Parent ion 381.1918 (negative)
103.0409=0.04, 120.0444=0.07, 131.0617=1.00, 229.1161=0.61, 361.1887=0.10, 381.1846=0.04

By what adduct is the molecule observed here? [M-H]-. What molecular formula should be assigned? C19H25F3N4O. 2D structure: Cn1c(C(C)(C)NC(=O)C2CCCN(CC(F)(F)F)C2)nc2ccccc21. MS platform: Bruker timsTOF Pro 2. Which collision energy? 40 eV. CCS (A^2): 193.2.
